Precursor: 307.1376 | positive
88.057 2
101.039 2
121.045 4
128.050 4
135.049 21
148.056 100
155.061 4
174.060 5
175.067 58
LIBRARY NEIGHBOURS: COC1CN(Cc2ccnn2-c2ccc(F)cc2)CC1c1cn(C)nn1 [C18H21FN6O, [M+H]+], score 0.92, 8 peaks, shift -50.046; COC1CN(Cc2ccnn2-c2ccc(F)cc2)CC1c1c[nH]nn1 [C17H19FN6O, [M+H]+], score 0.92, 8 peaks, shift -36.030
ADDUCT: [M+H]+
CANDIDATE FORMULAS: C15H16F2N4O (+3.6 ppm), C13H22O8 (-3.7 ppm), C9H18F4N4O3 (-3.9 ppm), C8H13F3N10 (+8.7 ppm); 33 CHNOPSFCl formulas within 10 ppm
FORMULA: C15H16F2N4O
SMILES: NC(=O)C1CC(F)CN1Cc1ccnn1-c1ccc(F)cc1
INSTRUMENT: Bruker timsTOF Pro 2
COLLISION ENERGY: 40 eV
CCS: 164.8
